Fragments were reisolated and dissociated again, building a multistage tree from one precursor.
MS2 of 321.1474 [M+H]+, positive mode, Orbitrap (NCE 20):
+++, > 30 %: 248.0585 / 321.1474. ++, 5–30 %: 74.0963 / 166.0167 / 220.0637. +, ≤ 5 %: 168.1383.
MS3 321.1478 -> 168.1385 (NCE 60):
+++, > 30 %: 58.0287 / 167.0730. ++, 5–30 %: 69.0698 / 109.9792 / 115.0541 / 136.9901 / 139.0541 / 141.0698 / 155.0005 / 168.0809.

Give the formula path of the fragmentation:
C16H22ClN4O+ -(C6H4ClN3)-> C10H18NO+
- What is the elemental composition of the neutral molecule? C16H21ClN4O
- Top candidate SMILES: CN(C(=O)C1CCN(c2ncc(C#N)cc2Cl)CC1)C(C)C
